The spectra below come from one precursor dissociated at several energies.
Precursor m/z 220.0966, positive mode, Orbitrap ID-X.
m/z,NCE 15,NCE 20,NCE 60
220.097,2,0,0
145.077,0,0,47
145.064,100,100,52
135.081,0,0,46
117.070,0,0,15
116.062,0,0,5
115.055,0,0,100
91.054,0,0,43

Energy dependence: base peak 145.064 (C10H9O+) at low CE -> 115.055 (C9H7+) at high CE.
Precursor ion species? [M+H]+. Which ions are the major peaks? 145.064 C10H9O+, 117.070 C9H9+, 115.055 C9H7+, 91.054 C7H7+. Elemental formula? C12H13NO3. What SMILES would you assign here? C(=O)(O)CNC(=O)c1ccc2c(c1)CCC2.
